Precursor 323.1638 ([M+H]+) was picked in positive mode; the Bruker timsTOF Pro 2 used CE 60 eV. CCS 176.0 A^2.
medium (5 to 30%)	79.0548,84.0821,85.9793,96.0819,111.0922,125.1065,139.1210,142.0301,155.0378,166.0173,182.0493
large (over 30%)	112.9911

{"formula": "C16H23ClN4O", "smiles": "CC(C)c1ncc(Cl)c(C(=O)N2CCN3CCCCC3C2)n1"}
